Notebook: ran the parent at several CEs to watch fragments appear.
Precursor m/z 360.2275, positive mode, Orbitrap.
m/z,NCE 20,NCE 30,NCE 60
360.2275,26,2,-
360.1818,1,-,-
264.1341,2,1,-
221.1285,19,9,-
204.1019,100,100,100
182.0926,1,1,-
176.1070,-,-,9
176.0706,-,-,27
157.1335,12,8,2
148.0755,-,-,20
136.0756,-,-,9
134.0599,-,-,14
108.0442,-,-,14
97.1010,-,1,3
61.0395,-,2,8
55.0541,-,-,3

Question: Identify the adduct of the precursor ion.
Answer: [M+H]+
Question: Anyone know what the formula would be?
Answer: C20H29N3O3
Question: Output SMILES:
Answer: CCOc1ccc(N2CC(NC(=O)NC3CCCCC3C)CC2=O)cc1
